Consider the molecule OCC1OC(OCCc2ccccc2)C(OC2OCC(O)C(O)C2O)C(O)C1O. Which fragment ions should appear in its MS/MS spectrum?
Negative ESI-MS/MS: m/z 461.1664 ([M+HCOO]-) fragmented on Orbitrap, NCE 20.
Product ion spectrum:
+++ 30-100%: 149.046 [C5H9O5-] 415.159 [C19H27O10-] 89.024 [C3H5O3-] 131.035 [C5H7O4-] 101.024 [C4H5O3-] | ++ 5-30%: 179.056 [C6H11O6-] 71.014 [C3H3O2-] 191.056 [C7H11O6-] 119.035 [C4H7O4-] 44.998 [CHO2-] 59.014 [C2H3O2-] 113.024 [C5H5O3-]
